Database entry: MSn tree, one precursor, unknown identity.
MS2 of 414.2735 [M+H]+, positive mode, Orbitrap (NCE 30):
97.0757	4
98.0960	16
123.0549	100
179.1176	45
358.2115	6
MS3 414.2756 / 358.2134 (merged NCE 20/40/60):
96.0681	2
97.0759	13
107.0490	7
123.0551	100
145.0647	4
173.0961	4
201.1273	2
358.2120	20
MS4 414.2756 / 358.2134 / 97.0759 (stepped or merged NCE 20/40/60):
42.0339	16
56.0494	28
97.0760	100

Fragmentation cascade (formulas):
C24H36N3O3+, minus C4H8 gives C20H28N3O3+, minus C15H19NO3 gives C5H9N2+
Formula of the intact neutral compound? C24H35N3O3. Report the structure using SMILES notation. CCOc1ccc(C2(CNC(=O)c3c(C)nn(C(C)(C)C)c3C)CCOCC2)cc1.
